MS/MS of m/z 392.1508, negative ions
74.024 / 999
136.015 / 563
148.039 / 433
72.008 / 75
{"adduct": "[M-H]-", "formula": "C23H23NO5", "rdbe": "13", "class": "Organic acids and derivatives > Carboxylic acids and derivatives > Amino acids, peptides, and analogues", "smiles": "NC(C(=O)O)C(O)c1ccc(OCc2ccccc2)c(OCc2ccccc2)c1", "instrument": "Orbitrap ID-X", "collision_energy": "NCE 60"}
